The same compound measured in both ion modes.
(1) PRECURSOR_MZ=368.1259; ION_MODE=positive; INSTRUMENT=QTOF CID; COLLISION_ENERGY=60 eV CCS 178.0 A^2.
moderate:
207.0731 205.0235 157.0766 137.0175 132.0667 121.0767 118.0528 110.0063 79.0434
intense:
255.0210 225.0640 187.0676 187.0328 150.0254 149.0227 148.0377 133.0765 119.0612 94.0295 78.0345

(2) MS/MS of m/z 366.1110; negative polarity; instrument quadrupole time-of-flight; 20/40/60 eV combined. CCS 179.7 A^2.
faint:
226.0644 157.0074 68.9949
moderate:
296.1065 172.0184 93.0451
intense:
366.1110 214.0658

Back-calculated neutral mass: 367.1186 from 368.1259 as [M+H]+, 367.1183 from 366.1110 as [M-H]-.
Provide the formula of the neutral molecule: C14H20F3N3O3S. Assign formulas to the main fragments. from the [M-H]- precursor, 296.1065 C13H18N3O3S-, 214.0658 C8H12N3O2S-, 172.0184 C5H6N3O2S-, 93.0451 C5H5N2-, 68.9949 CF3-. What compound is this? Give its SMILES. CC(C)NS(=O)(=O)c1cccnc1N1CCC(O)(C(F)(F)F)CC1.
